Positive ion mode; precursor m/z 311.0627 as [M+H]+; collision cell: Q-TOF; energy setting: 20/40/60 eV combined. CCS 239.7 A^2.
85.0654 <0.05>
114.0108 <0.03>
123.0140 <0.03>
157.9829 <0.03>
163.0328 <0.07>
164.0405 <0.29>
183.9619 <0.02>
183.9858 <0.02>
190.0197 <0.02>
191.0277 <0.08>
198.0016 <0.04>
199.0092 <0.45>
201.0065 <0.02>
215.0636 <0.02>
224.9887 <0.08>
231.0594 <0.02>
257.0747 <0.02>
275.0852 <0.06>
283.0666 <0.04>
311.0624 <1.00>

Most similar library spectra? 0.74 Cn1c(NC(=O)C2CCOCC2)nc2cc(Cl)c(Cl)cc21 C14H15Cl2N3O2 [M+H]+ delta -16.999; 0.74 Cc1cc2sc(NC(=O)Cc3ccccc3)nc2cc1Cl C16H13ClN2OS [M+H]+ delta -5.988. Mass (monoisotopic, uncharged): 310.0543. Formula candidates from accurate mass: C14H15ClN2O2S (+3.7 ppm), C7H14F3N2O6P (+4.1 ppm), C15H7F5N2 (+8.0 ppm), C7H12ClFN8OS (+8.7 ppm); 83 CHNOPSFCl formulas within 10 ppm. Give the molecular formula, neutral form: C14H15ClN2O2S. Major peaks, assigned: 275.0852 C14H15N2O2S+, 224.9887 C9H6ClN2OS+, 199.0092 C8H8ClN2S+, 198.0016 C11H4NOS+, 191.0277 C9H7N2OS+, 164.0405 C8H8N2S+, 163.0328 C8H7N2S+, 85.0654 C5H9O+. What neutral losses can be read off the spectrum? ClH (hydrogen chloride) to 275.0852. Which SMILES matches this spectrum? C(=O)(Nc1cc2sc(C)nc2cc1Cl)C1(C)CCCO1.
